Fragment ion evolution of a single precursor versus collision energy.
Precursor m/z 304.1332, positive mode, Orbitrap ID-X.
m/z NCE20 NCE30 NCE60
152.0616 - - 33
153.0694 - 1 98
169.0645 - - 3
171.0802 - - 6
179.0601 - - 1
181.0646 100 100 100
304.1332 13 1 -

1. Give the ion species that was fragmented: [M+H-H2O]+
2. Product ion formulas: 181.0646 C13H9O+, 153.0694 C12H9+, 152.0616 C12H8+
3. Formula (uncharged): C20H19NO3
4. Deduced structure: CC(O)(CNC(=O)c1ccc(-c2ccccc2)cc1)c1ccco1
